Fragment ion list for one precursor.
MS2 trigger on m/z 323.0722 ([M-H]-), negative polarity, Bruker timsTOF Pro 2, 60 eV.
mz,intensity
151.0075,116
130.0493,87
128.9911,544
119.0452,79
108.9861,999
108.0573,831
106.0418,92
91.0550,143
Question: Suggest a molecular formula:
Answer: C14H14ClFN4O2
Question: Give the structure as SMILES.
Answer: O=C(NCC1CCC(c2ncn[nH]2)O1)c1ccc(Cl)cc1F
Question: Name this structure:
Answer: 4-chloro-2-fluoro-N-{[(2R,5S)-5-(1H-1,2,4-triazol-5-yl)oxolan-2-yl]methyl}benzamide
